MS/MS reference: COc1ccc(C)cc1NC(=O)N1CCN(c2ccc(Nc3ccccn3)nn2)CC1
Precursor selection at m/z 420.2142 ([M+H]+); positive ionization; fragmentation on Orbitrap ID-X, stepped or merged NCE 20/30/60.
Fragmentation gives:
257.1508 100 C13H17N6+
420.2139 82 C22H26N7O2+
283.1304 48 C14H15N6O+
171.0663 29 C9H7N4+
214.1088 15 C11H12N5+
156.0553 7 C9H6N3+
70.0648 5 C4H8N+
255.0988 4 C12H11N6O+
96.0440 4 C5H6NO+
173.0821 3 C9H9N4+
212.0930 3 C11H10N5+
95.0600 3 C5H7N2+
70.0284 3 C3H4NO+
188.0930 3 C9H10N5+
185.0818 3 C10H9N4+
44.0493 2 C2H6N+
158.0710 2
186.0898 2
170.0710 2
83.0600 2 C4H7N2+
